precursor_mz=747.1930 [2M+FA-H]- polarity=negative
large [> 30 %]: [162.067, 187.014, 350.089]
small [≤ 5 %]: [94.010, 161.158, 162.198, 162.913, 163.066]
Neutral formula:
C15H15F2N5OS
Exercise: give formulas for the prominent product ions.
162.067 C8H8N3O-
Canonical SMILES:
c12cc(C(=O)NC3CCc4[nH]ncc4C3)sc1n(C)nc2C(F)F
Instrument:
Bruker timsTOF Pro 2
Which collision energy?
60 eV
CCS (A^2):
227.1
